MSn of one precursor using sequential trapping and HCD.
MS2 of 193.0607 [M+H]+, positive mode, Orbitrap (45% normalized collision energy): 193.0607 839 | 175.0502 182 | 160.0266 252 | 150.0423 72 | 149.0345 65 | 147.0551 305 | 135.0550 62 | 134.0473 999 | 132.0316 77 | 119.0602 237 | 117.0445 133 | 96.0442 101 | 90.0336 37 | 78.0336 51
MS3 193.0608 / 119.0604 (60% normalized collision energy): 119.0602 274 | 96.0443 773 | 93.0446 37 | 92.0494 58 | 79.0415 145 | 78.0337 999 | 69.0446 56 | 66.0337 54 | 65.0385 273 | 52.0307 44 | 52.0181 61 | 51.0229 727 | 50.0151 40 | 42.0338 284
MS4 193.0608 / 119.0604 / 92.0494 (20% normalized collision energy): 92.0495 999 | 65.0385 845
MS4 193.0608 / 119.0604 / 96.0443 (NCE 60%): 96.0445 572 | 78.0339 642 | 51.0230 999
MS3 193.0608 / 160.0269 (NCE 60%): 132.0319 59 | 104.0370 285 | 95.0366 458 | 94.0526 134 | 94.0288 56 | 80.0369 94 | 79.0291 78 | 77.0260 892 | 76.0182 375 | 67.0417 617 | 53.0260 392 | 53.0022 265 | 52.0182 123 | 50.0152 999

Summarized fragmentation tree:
C9H9N2O3+, minus C2H2O3 gives C7H7N2+, minus CHN gives C6H6N+
C9H9N2O3+, minus CH5O gives C8H4N2O2+
{"formula": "C9H8N2O3", "name": "7-METHOXYIMIDAZO[1,2-A]PYRIDINE-8-CARBOXYLIC ACID", "smiles": "COc1ccn2ccnc2c1C(=O)O"}
